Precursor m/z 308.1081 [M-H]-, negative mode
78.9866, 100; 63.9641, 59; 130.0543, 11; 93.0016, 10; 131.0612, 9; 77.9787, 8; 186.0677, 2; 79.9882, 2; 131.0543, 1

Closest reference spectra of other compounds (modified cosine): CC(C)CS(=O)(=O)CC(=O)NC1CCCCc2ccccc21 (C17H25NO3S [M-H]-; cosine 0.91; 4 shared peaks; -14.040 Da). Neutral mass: 309.1147. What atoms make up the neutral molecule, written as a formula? C14H19N3O3S. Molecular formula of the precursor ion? C14H18N3O3S-. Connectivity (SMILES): Cc1ccc(-c2noc(NC(C)CCS(C)(=O)=O)n2)cc1. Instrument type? Bruker timsTOF Pro 2. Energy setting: 60 eV. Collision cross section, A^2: 176.6.
